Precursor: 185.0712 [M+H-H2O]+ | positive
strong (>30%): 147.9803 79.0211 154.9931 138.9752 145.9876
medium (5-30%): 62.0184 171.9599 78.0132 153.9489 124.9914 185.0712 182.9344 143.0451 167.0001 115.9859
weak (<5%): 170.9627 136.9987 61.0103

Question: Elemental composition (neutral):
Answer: C11H10N2O2
Question: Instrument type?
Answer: Orbitrap ID-X
Question: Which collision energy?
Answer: NCE 15%
